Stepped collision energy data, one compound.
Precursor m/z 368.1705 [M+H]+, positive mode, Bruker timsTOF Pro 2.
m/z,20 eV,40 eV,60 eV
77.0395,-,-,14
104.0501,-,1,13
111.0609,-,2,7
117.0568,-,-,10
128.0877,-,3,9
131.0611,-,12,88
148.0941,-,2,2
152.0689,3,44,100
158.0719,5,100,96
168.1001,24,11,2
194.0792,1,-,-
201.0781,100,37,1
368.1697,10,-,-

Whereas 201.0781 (C10H9N4O+) is the most intense fragment under gentle conditions, 152.0689 (C6H9F3N+) prevails under harsh ones.
fragments: 201.0781 C10H9N4O+; 168.1001 C7H13F3N+; 152.0689 C6H9F3N+
formula: C17H20F3N5O
name: 2,2-dimethyl-N-[(1-phenyl-1H-1,2,4-triazol-5-yl)methyl]-3-(trifluoromethyl)pyrrolidine-1-carboxamide
smiles: CC1(C)C(C(F)(F)F)CCN1C(=O)NCc1ncnn1-c1ccccc1
